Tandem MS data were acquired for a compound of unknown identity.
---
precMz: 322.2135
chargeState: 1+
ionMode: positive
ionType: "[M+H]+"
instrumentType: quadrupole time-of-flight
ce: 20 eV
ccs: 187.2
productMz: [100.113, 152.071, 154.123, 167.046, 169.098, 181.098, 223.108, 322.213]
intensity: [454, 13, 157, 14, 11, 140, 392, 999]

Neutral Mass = 321.2052
Precursor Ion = C17H28N3O3+
Fragments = 223.108 C11H15N2O3+, 181.098 C9H13N2O2+, 154.123 C9H16NO+, 100.113 C6H14N+
Formula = C17H27N3O3
Rdbe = 6
Groups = amide
Smiles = CCC(C)c1cc(C(=O)NCCC(=O)N2CCCCCC2)on1
